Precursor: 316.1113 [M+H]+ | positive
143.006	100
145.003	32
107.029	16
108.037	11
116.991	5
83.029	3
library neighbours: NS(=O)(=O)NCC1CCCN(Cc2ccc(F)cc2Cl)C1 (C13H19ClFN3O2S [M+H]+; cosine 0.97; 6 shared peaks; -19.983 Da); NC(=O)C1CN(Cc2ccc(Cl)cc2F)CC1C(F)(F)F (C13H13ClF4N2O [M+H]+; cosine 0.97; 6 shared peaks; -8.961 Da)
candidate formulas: C15H19ClFNO3 (+0.9 ppm), C18H18ClNO2 (+4.5 ppm), C10H22ClN3O4S (+6.6 ppm), C9H22N3O5PS (+7.1 ppm), C12H18F4NO2P (+9.2 ppm); 49 CHNOPSFCl formulas within 10 ppm
formula: C15H19ClFNO3
fragments: 143.006 C7H5ClF+, 108.037 C7H5F+, 107.029 C7H4F+
smiles: O=C(O)C(CNCc1ccc(Cl)cc1F)C1CCOCC1
instrument: Bruker timsTOF Pro 2
collision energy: 60 eV
ccs: 170.1
